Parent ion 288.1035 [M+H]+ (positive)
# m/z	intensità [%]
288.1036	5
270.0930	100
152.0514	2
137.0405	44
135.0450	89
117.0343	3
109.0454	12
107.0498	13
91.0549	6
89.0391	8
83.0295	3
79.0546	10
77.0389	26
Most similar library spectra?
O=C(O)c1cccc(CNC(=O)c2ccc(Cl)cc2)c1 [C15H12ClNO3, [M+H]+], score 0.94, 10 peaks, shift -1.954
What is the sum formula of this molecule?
C16H14FNO3
The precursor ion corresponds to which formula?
C16H15FNO3+
Are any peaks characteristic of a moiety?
109.0454 = fluorobenzyl; 77.0389 = phenyl
Best-matching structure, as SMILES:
c1cc(F)c(C(=O)NCc2cccc(C(=O)O)c2)cc1C
Instrument:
Bruker timsTOF Pro 2
CE:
20/40/60 eV combined
CCS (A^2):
167.6
